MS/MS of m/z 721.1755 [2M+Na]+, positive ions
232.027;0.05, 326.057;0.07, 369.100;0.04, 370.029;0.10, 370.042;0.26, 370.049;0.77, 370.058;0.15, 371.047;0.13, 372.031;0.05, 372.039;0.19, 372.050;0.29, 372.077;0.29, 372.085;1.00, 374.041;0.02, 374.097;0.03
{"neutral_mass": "349.0937", "formula": "C15H15F4NO4", "rdbe": "7", "instrument": "Bruker timsTOF Pro 2", "collision_energy": "stepped 20/40/60 eV", "ccs": "242.8"}
